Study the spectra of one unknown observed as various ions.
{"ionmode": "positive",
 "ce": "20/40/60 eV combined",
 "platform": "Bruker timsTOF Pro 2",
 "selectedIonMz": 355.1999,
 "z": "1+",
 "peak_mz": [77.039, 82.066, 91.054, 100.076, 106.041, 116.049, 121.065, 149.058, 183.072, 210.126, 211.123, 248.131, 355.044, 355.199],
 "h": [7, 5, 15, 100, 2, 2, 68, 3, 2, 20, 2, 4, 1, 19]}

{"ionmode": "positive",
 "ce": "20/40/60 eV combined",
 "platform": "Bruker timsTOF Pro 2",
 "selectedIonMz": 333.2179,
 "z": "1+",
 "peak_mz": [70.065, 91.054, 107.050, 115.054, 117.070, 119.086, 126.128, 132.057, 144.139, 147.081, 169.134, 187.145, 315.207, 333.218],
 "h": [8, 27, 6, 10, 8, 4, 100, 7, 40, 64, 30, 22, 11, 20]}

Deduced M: 332.2107 from 355.1999 as [M+Na]+, 332.2106 from 333.2179 as [M+H]+.
formula: C19H28N2O3
fragments: from the [M+H]+ precursor, 169.134 C9H17N2O+, 147.081 C10H11O+, 144.139 C8H18NO+, 126.128 C8H16N+, 91.054 C7H7+
smiles: COc1cccc2c1CCC2NC(=O)N1CC(C)(C)OC(C)(C)C1
